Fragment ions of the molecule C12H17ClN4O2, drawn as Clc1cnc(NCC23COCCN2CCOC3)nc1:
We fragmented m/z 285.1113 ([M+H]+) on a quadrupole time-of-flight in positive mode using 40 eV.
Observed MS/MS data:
70.0660 5 C4H8N+
96.0813 2 C6H10N+
99.0449 3 C5H7O2+
100.0764 65 C5H10NO+
112.0765 4 C6H10NO+
126.0919 4 C7H12NO+
128.1077 3 C7H14NO+
142.0873 3 C7H12NO2+
156.1028 100 C8H14NO2+
